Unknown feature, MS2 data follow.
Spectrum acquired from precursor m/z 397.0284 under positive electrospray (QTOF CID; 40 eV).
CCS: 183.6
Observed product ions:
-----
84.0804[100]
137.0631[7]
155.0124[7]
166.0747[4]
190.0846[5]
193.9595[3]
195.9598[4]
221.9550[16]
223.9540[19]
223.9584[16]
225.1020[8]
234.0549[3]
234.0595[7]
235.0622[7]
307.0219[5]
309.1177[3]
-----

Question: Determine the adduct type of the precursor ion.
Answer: [M+Na]+
Question: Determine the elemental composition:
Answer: C16H15BrN4O2
Question: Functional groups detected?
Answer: amide; benzene ring; indole; piperidine; aryl bromide
Question: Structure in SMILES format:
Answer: O=C(c1[nH]c2ccccc2c1Br)N1CCCCC1c1ncon1
